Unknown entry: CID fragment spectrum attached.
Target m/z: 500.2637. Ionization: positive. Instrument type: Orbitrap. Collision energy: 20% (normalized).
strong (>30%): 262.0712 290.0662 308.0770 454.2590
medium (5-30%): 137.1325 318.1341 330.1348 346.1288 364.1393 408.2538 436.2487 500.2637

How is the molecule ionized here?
[M+H]+
What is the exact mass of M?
499.2570
What's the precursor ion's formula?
C28H38NO7+
Main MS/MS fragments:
454.2590 C27H36NO5+; 408.2538 C26H34NO3+; 364.1393 C18H22NO7+; 318.1341 C17H20NO5+; 308.0770 C14H14NO7+; 290.0662 C14H12NO6+; 262.0712 C13H12NO5+; 137.1325 C10H17+
Formula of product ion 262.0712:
C13H12NO5+
So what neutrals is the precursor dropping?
CH2O2 (formic acid (or H2O + CO)) to 454.2590
Elemental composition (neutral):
C28H37NO7
Degree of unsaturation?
11
Structural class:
Amino acids, peptides, and analogues
Notes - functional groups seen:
carboxylic acid; lactam; phenol; benzene ring; prenyl
Assigned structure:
CC(C)=CCCC(C)=CCCC(C)=CCc1c(O)cc2c(c1O)CN(C(CCC(=O)O)C(=O)O)C2=O
